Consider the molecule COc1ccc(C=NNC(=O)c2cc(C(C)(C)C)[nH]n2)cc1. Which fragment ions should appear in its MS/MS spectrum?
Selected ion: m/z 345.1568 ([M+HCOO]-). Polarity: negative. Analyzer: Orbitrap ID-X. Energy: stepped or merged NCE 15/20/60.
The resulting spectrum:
41.998 (24), 44.998 (2), 65.014 (9), 118.030 (23), 123.093 (9), 166.098 (8), 299.151 (100)
